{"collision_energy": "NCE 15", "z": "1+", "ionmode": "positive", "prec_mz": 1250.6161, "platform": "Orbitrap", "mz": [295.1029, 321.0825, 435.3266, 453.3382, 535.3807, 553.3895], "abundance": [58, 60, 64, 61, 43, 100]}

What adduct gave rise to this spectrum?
[M+NH4]+
What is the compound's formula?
C59H92O27
Main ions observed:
553.3895 C35H53O5+; 321.0825 C12H17O10+; 295.1029 C11H19O9+
What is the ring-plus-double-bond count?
14
What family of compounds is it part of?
Prenol lipids / Terpene glycosides
Predicted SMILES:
CC=C(C)C(=O)OC1C(OC(C)=O)C2(CO)C(CC1(C)C)C1=CCC3C4(C)CCC(OC5OC(C(=O)O)C(O)C(OC6OCC(O)C(OC7OCC(O)C(O)C7O)C6O)C5OC5OC(CO)C(O)C(O)C5O)C(C)(C)C4CCC3(C)C1(C)C(O)C2O
